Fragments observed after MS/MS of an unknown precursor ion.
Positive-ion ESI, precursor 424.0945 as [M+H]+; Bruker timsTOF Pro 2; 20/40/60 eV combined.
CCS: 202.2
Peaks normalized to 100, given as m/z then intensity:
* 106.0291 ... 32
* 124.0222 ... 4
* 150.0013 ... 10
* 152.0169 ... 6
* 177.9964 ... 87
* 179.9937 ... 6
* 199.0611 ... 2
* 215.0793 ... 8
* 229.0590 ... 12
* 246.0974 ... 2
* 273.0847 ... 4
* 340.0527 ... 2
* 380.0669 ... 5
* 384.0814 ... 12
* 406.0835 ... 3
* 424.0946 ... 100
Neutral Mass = 423.0864
Precursor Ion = C19H17F3N3O3S+
Fragments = 384.0814 C19H15FN3O3S+, 229.0590 C10H8F3N2O+, 150.0013 C7H4NOS+
Formula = C19H16F3N3O3S
Rdbe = 12
Groups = amide; aniline nitrogen; benzene ring; morpholine; furan; thiazole; trifluoromethyl
Smiles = N1(c2ccc(NC(=O)c3csc(-c4ccco4)n3)c(C(F)(F)F)c2)CCOCC1
Name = 2-(furan-2-yl)-N-[4-(morpholin-4-yl)-2-(trifluoromethyl)phenyl]-1,3-thiazole-4-carboxamide
